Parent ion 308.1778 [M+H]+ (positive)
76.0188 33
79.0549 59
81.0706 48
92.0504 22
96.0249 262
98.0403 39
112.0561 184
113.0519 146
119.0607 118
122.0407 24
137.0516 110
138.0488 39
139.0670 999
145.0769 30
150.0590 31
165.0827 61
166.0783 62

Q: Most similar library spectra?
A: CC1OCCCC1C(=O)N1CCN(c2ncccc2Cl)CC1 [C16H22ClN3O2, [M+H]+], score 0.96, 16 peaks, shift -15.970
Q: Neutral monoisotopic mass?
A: 307.1696
Q: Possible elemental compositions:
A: C17H26NO2P (+1.3 ppm), C16H22FN3O2 (+3.0 ppm), C16H25N3OS (-4.3 ppm), C11H23ClFN7 (+5.8 ppm); 17 CHNOPSFCl formulas within 10 ppm
Q: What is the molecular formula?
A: C16H22FN3O2
Q: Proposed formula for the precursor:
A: C16H23FN3O2+
Q: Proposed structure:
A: CC1OCCCC1C(=O)N1CCN(c2ncccc2F)CC1
Q: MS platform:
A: Bruker timsTOF Pro 2
Q: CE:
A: 60 eV
